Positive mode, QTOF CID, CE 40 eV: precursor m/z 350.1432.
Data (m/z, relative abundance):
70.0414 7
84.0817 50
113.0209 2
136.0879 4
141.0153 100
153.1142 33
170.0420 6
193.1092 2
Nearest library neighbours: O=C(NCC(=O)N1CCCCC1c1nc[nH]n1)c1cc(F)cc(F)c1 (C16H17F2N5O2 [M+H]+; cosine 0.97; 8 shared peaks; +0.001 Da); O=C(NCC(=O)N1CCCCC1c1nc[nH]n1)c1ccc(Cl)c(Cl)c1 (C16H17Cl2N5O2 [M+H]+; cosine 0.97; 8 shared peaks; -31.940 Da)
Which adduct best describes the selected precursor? [M+H]+
So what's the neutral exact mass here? 349.1350
Which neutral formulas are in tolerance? C16H17F2N5O2 (+2.6 ppm), C12H24N5O3PS (+6.2 ppm), C13H21F2N5O2S (-7.1 ppm), C11H24FNO10 (-7.2 ppm), C9H22F3N7S2 (+8.3 ppm); 62 CHNOPSFCl formulas within 10 ppm
Assigned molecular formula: C16H17F2N5O2
MS2 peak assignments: 141.0153 C7H3F2O+; 84.0817 C5H10N+; 70.0414 C2H4N3+
Seeing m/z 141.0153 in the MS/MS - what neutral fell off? C9H15N5O
Any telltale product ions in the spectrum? 84.0817 = tetrahydropyridinium (piperidine type)
Structure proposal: c1(F)cc(F)ccc1C(=O)NCC(=O)N1CCCCC1c1nc[nH]n1
